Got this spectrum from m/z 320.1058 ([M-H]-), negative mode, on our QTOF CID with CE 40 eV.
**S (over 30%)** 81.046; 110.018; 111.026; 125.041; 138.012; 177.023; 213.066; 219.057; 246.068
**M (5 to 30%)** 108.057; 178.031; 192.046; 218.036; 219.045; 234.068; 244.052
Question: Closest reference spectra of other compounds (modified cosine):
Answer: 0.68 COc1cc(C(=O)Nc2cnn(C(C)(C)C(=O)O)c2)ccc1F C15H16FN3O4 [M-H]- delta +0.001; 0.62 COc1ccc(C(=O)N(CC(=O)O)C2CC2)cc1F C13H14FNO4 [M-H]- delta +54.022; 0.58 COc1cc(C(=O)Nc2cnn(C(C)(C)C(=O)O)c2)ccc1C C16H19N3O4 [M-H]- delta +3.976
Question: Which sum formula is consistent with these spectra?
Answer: C15H16FN3O4
Question: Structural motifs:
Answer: carboxylic acid; amide; methoxy; benzene ring; pyrazole; aryl fluoride
Question: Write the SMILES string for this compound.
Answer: COc1ccc(C(=O)Nc2cnn(C(C)(C)C(=O)O)c2)cc1F
